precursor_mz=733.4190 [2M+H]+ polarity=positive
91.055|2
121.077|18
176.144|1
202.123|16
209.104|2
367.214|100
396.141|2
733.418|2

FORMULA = C21H26N4O2
FRAGMENTS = 367.214 C21H27N4O2+, 202.123 C13H16NO+, 121.077 C7H9N2+
DIAGNOSTIC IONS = 91.055 = benzyl/tropylium
GROUPS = amide, benzene ring, piperidine, pyrazole
SMILES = c1cccc(C2CN(C(=O)C(=O)NC3CCc4cn[nH]c4C3)CCC2C)c1
NAME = 2-(4-methyl-3-phenylpiperidin-1-yl)-2-oxo-N-(4,5,6,7-tetrahydro-1H-indazol-6-yl)acetamide
INSTRUMENT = Bruker timsTOF Pro 2
COLLISION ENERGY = 20/40/60 eV combined
CCS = 266.8
